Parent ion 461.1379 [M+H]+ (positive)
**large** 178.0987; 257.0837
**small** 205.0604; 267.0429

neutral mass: 460.1304
candidate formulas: C22H24N2O7S (+0.4 ppm), C11H28F3N6O4PS2 (+0.7 ppm), C19H25FN2O8S (-2.0 ppm), C23H25FN2O3S2 (+3.4 ppm), C20H21FN6O4S (-5.0 ppm); 167 CHNOPSFCl formulas within 5 ppm
formula: C22H24N2O7S
class: Isoindolines
smiles: CCOc1cc(C(CS(C)(=O)=O)N2C(=O)c3cccc(NC(C)=O)c3C2=O)ccc1OC
name: Apremilast
instrument: Orbitrap ID-X
collision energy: 15% (normalized)
